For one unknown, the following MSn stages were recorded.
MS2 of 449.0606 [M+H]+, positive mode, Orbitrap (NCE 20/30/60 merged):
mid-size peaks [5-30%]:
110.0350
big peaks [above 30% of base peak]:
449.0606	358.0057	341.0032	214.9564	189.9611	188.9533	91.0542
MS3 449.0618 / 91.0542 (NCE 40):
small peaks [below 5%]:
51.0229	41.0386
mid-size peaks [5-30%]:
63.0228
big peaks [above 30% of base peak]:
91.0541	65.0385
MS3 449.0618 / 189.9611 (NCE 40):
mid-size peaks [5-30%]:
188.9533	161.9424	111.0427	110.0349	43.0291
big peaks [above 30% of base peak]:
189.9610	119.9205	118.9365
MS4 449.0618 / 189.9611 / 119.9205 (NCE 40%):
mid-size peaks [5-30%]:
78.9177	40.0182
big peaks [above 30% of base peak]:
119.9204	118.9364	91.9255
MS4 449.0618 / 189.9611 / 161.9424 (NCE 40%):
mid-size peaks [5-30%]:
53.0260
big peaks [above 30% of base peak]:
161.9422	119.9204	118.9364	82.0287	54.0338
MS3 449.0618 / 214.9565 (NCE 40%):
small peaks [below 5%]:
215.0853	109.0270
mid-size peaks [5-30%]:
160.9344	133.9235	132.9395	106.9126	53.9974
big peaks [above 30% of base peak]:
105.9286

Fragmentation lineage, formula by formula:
C22H18BrN4O2+, minus C15H11BrN4O2 gives C7H7+
C22H18BrN4O2+, minus C18H13NO gives C4H5BrN3O+, minus CH2N gives C3H3BrN2O+
C22H18BrN4O2+, minus C17H14O gives C5H4BrN4O+
Formula: C22H17BrN4O2
Smiles: O=c1[nH]ncc(NN=Cc2c(OCc3ccccc3)ccc3ccccc23)c1Br
